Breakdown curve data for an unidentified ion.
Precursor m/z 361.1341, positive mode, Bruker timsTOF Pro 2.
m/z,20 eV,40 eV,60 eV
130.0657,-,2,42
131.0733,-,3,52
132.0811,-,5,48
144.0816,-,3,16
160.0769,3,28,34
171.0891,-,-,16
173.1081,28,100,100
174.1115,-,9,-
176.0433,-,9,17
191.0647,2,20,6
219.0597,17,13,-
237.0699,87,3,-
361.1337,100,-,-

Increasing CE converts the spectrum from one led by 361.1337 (C17H21N4O3S+) to one led by 173.1081 (C11H13N2+).
1. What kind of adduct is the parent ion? [M+H]+
2. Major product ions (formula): 237.0699 C11H13N2O2S+; 219.0597 C11H11N2OS+; 191.0647 C10H11N2S+; 173.1081 C11H13N2+
3. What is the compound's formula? C17H20N4O3S
4. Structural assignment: CCCc1nc(CS(=O)(=O)c2nccn2-c2cc(C)cc(C)c2)no1
